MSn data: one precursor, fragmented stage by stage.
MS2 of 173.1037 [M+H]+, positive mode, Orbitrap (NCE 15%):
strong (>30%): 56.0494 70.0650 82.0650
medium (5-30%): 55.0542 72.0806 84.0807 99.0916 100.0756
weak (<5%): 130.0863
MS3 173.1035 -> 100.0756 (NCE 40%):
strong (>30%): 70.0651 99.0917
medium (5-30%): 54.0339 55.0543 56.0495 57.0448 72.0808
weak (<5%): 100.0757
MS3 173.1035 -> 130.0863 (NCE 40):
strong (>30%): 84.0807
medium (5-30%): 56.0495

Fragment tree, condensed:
C6H13N4O2+ -(CH3N3O)-> C5H10NO+
C6H13N4O2+ -(HN3)-> C6H12NO2+
- what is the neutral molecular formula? C6H12N4O2
- Which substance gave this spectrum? azidonorleucine
- Structure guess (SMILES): NC(CCCCN=[N+]=[N-])C(=O)O
